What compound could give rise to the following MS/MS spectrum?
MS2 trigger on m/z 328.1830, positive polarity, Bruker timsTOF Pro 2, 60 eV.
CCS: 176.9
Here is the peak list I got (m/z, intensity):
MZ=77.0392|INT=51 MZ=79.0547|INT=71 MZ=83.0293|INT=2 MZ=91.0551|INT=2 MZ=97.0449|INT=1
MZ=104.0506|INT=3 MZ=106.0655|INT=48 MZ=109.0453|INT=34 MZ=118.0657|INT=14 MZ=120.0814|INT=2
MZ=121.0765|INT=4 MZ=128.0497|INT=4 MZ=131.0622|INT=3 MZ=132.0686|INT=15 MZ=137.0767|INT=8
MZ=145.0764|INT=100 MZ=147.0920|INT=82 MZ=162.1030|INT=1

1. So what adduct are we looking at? [M+H]+
2. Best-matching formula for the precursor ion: C19H23FN3O+
3. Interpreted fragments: 147.0920 C9H11N2+, 145.0764 C9H9N2+, 79.0547 C6H7+
4. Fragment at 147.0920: C9H11N2+
5. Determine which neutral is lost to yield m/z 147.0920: C10H12FNO
6. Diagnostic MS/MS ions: 109.0453 = fluorobenzyl
7. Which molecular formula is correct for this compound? C19H22FN3O
8. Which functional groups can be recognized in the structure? amide, benzene ring, pyrimidine, aryl fluoride
9. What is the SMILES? Cc1ncc2c(n1)CCCC2NC(=O)C(C)(C)c1cccc(F)c1
